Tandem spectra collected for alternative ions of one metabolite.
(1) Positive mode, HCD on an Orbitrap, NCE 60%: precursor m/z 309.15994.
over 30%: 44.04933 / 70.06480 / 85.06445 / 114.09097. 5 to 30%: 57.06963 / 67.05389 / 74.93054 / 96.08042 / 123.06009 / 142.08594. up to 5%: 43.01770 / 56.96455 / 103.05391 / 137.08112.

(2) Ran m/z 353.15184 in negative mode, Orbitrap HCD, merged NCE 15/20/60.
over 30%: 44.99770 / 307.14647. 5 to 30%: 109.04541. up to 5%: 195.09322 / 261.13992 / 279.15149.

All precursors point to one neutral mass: 308.1527 from 309.15994 as [M+H]+, 308.1536 from 353.15184 as [M+HCOO]-.
- Formula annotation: C16H21FN2O3
- Annotate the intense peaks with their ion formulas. from the [M+HCOO]- precursor, 307.14647 C16H20FN2O3-; 279.15149 C15H20FN2O2-; 109.04541 C7H6F-
- Report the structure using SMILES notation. Cc1ccc(CNC(=O)CN2CCCCC(O)C2=O)cc1F
